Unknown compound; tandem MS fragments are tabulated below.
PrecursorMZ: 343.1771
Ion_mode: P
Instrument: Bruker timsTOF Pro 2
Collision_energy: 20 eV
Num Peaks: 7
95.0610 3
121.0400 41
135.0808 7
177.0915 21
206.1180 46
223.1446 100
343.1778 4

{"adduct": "[M+H]+", "formula": "C18H22N4O3", "smiles": "c1(NC(=O)NCC(Cc2ccc(OCC)cc2)C(N)=O)ccncc1", "name": "2-[(4-ethoxyphenyl)methyl]-3-{[(pyridin-4-yl)carbamoyl]amino}propanamide"}
